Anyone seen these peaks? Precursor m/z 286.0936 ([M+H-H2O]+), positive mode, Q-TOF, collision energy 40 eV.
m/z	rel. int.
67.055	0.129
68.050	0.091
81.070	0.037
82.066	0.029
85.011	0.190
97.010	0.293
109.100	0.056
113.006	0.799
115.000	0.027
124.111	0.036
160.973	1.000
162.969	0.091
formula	C13H21NO3S2
smiles	Cc1ccc(S(=O)(=O)NCC2(CO)CCCCC2)s1
name	N-{[1-(hydroxymethyl)cyclohexyl]methyl}-5-methylthiophene-2-sulfonamide
